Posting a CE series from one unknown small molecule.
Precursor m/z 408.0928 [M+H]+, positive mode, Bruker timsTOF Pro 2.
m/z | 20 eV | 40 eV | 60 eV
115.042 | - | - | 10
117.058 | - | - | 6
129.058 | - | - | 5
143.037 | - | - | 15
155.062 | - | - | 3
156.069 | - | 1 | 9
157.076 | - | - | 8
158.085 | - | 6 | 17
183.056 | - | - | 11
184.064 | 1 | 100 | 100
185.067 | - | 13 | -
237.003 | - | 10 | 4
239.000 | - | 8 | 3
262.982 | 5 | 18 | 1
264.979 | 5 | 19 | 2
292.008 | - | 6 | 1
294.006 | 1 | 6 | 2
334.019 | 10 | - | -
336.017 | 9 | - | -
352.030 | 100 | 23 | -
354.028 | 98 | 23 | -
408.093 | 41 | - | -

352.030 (C14H15BrN3O3+) rules the low-energy spectrum, and 184.064 (C11H8N2O+) rules the high-energy one.
FRAGMENTS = 352.030 C14H15BrN3O3+; 262.982 C11H8BrN2O+; 184.064 C11H8N2O+; 183.056 C11H7N2O+; 158.085 C10H10N2+
FORMULA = C18H22BrN3O3
SMILES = n1(-c2ccc(Br)cc2)nc(C(=O)NCCC(=O)OC(C)(C)C)cc1C
